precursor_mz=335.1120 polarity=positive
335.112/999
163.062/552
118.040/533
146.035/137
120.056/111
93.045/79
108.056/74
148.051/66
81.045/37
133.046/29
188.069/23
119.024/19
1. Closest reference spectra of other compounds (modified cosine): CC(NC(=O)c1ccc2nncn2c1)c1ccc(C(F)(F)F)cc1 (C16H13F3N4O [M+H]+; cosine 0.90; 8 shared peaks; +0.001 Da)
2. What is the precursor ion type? [M+H]+
3. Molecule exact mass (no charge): 334.1041
4. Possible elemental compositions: C12H25Cl2FN2OS (-0.4 ppm), C16H13F3N4O (+1.7 ppm), C11H23ClO9 (+5.0 ppm), C15H23FO3S2 (-7.6 ppm), C9H18F3N4O4P (+8.8 ppm); 82 CHNOPSFCl formulas within 10 ppm
5. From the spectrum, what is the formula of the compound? C16H13F3N4O
6. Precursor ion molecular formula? C16H14F3N4O+
7. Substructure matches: amide; benzene ring; pyridine; trifluoromethyl
8. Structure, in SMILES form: CC(NC(=O)c1ccc2nncn2c1)c1cccc(C(F)(F)F)c1
9. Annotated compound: N-{1-[3-(trifluoromethyl)phenyl]ethyl}-[1,2,4]triazolo[4,3-a]pyridine-6-carboxamide
10. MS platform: Bruker timsTOF Pro 2
11. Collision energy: 20/40/60 eV combined
12. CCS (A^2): 182.5
